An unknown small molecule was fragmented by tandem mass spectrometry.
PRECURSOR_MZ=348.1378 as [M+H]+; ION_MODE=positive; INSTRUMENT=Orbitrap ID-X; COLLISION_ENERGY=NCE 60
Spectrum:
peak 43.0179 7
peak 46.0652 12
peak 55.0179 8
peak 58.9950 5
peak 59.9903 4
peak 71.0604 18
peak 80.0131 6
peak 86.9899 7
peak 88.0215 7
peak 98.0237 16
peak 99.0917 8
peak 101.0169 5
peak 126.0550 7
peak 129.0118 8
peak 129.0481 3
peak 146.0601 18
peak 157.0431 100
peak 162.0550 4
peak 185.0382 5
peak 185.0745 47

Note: [M+H]+ assumed; M = 348.1378 - 1.0073 = 347.1305 Da.
With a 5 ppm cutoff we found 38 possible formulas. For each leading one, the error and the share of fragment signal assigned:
C17H21N3O3S +0.5 ppm, 100%
C14H22FN3O4S -2.8 ppm, 100%
C11H22N7O2PS +3.4 ppm, 100%
C10H18FN9O2S +4.9 ppm, 100%
Fragment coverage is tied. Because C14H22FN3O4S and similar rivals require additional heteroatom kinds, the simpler C17H21N3O3S is chosen (+0.5 ppm; RDBE 9).
Diagnostic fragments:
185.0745 C8H13N2OS+, loss of C9H9NO2
157.0431 C6H9N2OS+, loss of C11H13NO2
146.0601 C9H8NO+, loss of C8H14N2O2S
129.0118 C4H5N2OS+, loss of C13H17NO2
99.0917 C5H11N2+, loss of C12H11NO3S
98.0237 C4H4NO2+, loss of C13H18N2OS
71.0604 C3H7N2+, loss of C14H15NO3S
55.0179 C3H3O+, loss of C14H19N3O2S
46.0652 C2H8N+, loss of C15H14N2O3S
Our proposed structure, CCN=C1SC(CC(=O)Nc2ccc(C(C)=O)cc2)C(=O)N1CC, matches the formula C17H21N3O3S.
